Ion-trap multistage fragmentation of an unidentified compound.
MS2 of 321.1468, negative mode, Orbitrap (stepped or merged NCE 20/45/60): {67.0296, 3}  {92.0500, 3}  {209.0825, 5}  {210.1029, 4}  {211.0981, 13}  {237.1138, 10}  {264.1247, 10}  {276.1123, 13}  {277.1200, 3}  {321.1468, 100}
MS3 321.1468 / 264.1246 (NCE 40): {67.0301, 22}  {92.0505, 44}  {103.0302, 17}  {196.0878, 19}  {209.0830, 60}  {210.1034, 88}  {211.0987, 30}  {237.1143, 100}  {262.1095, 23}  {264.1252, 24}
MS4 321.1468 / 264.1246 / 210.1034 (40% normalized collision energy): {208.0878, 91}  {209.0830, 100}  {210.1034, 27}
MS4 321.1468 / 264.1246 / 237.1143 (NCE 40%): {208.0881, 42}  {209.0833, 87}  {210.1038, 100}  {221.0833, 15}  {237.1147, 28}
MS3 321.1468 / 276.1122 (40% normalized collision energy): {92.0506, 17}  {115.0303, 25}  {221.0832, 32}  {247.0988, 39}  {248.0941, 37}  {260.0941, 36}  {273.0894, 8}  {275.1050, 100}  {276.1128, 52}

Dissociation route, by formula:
C17H17N6O-, minus C2H3NO gives C15H14N5-, minus C2H2N2 gives C13H12N3-
C17H17N6O-, minus C2H3NO gives C15H14N5-, minus CHN gives C14H13N4-
C17H17N6O-, minus C2H5O gives C15H12N6-
- How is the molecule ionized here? [M-H]-
- Anyone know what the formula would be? C17H18N6O
- Give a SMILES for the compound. C1CCc2c1nc(-c1cccnc1)nc2Nc1cnn(CCO)c1
